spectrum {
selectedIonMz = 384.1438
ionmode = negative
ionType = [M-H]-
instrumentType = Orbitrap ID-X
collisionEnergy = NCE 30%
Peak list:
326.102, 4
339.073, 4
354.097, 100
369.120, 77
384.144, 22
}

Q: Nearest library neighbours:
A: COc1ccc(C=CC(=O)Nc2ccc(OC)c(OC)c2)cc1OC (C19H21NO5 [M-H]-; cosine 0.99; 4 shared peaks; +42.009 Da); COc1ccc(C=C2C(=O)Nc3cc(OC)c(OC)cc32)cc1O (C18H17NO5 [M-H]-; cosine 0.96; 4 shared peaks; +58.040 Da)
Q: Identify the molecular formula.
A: C21H23NO6
Q: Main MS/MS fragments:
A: 369.120 C20H19NO6-, 354.097 C19H16NO6-, 339.073 C18H13NO6-, 326.102 C18H16NO5-
Q: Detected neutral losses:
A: CH3 (a methyl radical) to 369.120
Q: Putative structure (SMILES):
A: COc1c(O)cc2c(c1OC)-c1ccc(OC)c(=O)cc1C(NC(C)=O)CC2
Q: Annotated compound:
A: 3-Desmethylcolchicine
Q: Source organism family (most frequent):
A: Colchicaceae
